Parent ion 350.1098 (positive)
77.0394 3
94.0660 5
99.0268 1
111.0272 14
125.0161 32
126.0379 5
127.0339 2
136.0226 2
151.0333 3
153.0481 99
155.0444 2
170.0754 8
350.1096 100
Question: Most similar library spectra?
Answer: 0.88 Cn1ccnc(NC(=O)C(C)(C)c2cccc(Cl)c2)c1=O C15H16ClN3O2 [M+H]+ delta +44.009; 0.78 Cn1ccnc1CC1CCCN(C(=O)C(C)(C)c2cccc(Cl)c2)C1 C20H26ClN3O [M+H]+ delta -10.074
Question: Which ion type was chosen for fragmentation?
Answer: [M+H]+
Question: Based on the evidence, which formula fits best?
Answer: C17H20ClN3OS
Question: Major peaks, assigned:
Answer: 170.0754 C7H12N3S+, 153.0481 C7H9N2S+, 126.0379 C6H8NS+, 125.0161 C5H5N2S+, 94.0660 C6H8N+, 77.0394 C6H5+
Question: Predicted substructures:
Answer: amide; benzene ring; thiazole; aryl chloride
Question: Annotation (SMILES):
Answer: c12nc(N)sc1CC(NC(=O)C(C)(C)c1ccc(Cl)cc1)CC2
Question: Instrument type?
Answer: Bruker timsTOF Pro 2
Question: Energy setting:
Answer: 20/40/60 eV combined
Question: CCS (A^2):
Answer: 174.3
